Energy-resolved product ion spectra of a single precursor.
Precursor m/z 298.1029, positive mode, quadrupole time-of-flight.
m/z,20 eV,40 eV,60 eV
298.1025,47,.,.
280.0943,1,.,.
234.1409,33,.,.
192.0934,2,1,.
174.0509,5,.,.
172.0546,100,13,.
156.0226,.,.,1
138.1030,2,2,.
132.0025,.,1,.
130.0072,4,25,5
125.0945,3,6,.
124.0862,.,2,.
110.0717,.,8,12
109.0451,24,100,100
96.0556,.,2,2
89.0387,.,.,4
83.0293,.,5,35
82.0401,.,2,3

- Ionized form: [M+H]+
- What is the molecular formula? C13H16FN3O2S
- Elucidated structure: CC(C)c1cc(NS(=O)(=O)Cc2cccc(F)c2)[nH]n1
